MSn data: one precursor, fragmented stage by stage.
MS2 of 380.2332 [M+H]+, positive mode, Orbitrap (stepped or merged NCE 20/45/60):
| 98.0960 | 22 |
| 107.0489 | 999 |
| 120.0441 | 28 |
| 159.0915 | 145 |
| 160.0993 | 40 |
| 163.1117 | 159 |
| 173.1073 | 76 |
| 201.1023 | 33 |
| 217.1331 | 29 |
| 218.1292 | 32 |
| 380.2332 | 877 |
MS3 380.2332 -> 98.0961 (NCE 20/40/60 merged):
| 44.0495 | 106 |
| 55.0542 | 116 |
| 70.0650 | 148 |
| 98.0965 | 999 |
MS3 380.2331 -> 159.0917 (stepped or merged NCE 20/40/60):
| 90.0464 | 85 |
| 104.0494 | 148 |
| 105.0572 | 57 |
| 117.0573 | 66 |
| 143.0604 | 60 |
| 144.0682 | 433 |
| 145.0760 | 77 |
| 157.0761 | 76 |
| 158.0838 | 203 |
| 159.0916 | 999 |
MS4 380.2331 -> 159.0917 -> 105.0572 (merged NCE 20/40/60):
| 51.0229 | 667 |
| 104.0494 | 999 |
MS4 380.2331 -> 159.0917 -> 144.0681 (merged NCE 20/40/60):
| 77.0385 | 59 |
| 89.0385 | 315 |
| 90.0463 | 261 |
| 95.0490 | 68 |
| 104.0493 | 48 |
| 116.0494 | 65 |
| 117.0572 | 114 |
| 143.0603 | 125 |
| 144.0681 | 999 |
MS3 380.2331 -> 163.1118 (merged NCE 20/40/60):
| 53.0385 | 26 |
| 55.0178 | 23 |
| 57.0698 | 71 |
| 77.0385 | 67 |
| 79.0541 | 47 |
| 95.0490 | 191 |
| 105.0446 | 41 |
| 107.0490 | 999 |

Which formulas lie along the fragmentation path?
C23H30N3O2+ -(C13H19NO2)-> C10H11N2+ -(C3H4N)-> C7H7N+
C23H30N3O2+ -(C13H19NO2)-> C10H11N2+ -(CH3)-> C9H8N2+
C23H30N3O2+ -(C12H15N3O)-> C11H15O+
formula: C23H29N3O2
smiles: CCCCOc1ccc(CNC(=O)CCc2ccc3nc(CC)[nH]c3c2)cc1
name: N-[(4-BUTOXYPHENYL)METHYL]-3-(2-ETHYL-1H-1,3-BENZODIAZOL-5-YL)PROPANAMIDE
